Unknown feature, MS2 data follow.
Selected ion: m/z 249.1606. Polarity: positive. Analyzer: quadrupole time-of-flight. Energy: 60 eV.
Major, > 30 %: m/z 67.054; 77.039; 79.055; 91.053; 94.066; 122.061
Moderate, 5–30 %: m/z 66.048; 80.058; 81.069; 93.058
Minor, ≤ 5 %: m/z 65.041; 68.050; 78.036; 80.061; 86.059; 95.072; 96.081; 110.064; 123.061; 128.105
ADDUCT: [M+H]+
NEUTRAL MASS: 248.1525
PRECURSOR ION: C14H21N2O2+
FORMULA: C14H20N2O2
RDBE: 6
SMILES: Cc1cc(C)c(C(=O)N2CCC3(CCOC3)C2)[nH]1
